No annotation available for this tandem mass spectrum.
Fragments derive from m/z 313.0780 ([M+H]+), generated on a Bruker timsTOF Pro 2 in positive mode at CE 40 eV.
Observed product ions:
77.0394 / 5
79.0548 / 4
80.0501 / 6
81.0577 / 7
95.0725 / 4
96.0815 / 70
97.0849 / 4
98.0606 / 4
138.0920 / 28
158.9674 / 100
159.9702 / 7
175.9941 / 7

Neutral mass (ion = [M+H]+): 313.0780 - 1.0073 = 312.0707 Da.
Even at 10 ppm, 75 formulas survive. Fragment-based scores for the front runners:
C9H14F2N4O4S +1.1 ppm, 98%
C8H12F3N6O2P -1.4 ppm, 98%
C14H17ClN2O2S +2.6 ppm, 98%
C9H18Cl2N6S +5.3 ppm, 98%
Fragments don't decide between C14H17ClN2O2S and C9H18Cl2N6S here. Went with C14H17ClN2O2S (+2.6 ppm, RDBE 7).
Product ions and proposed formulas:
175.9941 C6H7ClNOS+, loss of C8H11NO
158.9674 C6H4ClOS+, loss of C8H14N2O
138.0920 C8H12NO+, loss of C6H6ClNOS
98.0606 C5H8NO+, loss of C9H10ClNOS
96.0815 C6H10N+, loss of C8H8ClNO2S
95.0725 C6H9N+, loss of C8H9ClNO2S
80.0501 C5H6N+, loss of C9H12ClNO2S
Cleaved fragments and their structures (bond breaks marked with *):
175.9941 *NC(=O)c1scc(C)c1Cl
158.9674 *C(=O)c1scc(C)c1Cl
138.0920 *C(C)(C)c1c(C)noc1C
98.0606 *c1c(C)noc1C
So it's Cc1onc(C)c1C(C)(C)NC(=O)c1scc(C)c1Cl, which fits C14H17ClN2O2S.
Alternative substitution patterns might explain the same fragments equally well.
